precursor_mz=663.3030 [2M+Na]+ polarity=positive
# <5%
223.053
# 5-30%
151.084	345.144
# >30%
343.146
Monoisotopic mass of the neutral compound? 320.1558
What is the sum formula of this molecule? C17H24N2O2S
Can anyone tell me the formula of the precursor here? C34H48N4NaO4S2+
Give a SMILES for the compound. c1cc(C)c(CSCC(=O)NCC(=O)N2CCCC2)cc1C
Which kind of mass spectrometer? Bruker timsTOF Pro 2
Collision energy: 60 eV
CCS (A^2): 258.1
